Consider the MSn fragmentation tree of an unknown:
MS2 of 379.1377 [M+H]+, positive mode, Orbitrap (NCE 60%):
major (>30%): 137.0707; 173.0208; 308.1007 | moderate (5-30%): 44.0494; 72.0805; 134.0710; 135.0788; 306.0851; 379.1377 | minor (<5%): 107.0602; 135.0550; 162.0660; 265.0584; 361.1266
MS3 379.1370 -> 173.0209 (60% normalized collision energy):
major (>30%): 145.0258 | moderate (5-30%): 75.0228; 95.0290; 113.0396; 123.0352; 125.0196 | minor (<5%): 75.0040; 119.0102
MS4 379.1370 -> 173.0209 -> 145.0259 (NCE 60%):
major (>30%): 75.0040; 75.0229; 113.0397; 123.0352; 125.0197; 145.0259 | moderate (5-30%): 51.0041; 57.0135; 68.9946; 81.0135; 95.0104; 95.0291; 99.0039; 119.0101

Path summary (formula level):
C18H18F3N4O2+ -(C10H14N4O)-> C8H4F3O+ -(CO)-> C7H4F3+
formula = C18H17F3N4O2
smiles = CCN1CCN(c2ccc(NC(=O)c3ccc(C(F)(F)F)cc3)cn2)C1=O
name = N-[6-(3-ethyl-2-oxoimidazolidin-1-yl)pyridin-3-yl]-4-(trifluoromethyl)benzamide
